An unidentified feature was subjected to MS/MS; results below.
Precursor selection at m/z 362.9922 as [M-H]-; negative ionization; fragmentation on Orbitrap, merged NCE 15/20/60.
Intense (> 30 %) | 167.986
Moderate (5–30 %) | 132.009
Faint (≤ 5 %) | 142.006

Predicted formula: C14H9Cl2F3N2O2
Best-matching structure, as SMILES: O=C(Nc1cc(Cl)ccc1O)Nc1cc(C(F)(F)F)ccc1Cl
